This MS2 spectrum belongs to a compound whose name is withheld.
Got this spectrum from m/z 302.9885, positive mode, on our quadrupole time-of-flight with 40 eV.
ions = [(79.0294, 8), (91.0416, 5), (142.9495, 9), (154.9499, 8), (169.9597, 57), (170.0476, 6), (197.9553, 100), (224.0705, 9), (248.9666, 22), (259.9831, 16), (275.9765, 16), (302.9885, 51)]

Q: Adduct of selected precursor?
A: [M+H]+
Q: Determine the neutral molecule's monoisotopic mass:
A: 301.9803
Q: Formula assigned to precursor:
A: C12H8BrN4O+
Q: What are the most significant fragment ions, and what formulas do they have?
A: 224.0705 C12H8N4O+, 79.0294 C4H3N2+
Q: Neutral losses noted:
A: Br (a bromine radical) to 224.0705
Q: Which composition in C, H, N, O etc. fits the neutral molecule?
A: C12H7BrN4O
Q: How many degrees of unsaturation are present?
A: 11
Q: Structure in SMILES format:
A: O=c1[nH]c(-c2ccncn2)nc2ccc(Br)cc12
Q: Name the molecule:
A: 6-bromo-2-(pyrimidin-4-yl)-3,4-dihydroquinazolin-4-one
